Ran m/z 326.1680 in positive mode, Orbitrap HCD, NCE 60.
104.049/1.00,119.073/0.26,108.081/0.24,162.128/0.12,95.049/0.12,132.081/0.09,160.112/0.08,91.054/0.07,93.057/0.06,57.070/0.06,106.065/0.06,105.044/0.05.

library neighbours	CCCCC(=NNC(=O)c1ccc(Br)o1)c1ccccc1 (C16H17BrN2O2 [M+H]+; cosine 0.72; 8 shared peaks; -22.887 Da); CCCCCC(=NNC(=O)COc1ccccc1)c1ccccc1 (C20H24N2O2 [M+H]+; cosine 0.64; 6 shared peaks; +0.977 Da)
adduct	[M+H]+
formula	C19H23N3S
fragments	162.128 C11H16N+, 132.081 C9H10N+, 119.073 C8H9N+, 108.081 C7H10N+, 104.049 C7H6N+
rdbe	10
groups	aniline nitrogen, benzene ring
smiles	CCCCC(=NNC(=S)Nc1cccc(C)c1)c1ccccc1
